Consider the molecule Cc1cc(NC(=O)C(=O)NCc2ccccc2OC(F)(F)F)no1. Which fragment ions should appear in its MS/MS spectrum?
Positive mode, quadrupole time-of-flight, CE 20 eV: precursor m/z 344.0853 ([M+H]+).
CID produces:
(99.0555,139) = C4H7N2O+; (109.0450,68); (125.0351,97) = C5H5N2O2+; (175.0374,999) = C8H6F3O+; (192.0637,43) = C8H9F3NO+; (299.0644,80); (344.0861,227) = C14H13F3N3O4+
